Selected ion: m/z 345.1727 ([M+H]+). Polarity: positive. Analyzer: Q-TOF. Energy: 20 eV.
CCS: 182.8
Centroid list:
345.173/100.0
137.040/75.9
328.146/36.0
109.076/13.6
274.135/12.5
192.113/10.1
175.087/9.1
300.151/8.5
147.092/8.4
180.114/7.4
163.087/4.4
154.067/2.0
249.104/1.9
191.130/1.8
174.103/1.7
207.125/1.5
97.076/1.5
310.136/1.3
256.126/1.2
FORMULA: C18H21FN4O2
SMILES: Cc1cccc(C(=O)N2CC(C(N)=O)C(c3cnn(C)c3C)C2)c1F
NAME: (3R,4S)-4-(1,5-dimethyl-1H-pyrazol-4-yl)-1-(2-fluoro-3-methylbenzoyl)pyrrolidine-3-carboxamide
